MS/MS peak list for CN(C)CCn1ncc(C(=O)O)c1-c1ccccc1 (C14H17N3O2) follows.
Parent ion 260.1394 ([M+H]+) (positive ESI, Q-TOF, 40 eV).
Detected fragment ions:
strong (>30%): 72.082 [C4H10N+]
medium (5-30%): 70.065 [C4H8N+] 128.051 [C9H6N+] 169.077 [C11H9N2+] 197.073 [C12H9N2O+]
weak (<5%): 115.055 140.051 [C10H6N+] 142.066 [C10H8N+] 144.046
CCS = 163.9
